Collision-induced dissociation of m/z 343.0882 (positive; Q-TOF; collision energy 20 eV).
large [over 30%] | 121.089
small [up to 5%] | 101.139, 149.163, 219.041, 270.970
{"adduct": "[M+NH4]+", "formula": "C15H16ClNO3S", "smiles": "c1(OC)cc(S(=O)(=O)Nc2ccc(C)cc2C)ccc1Cl", "name": "4-chloro-N-(2,4-dimethylphenyl)-3-methoxybenzene-1-sulfonamide"}
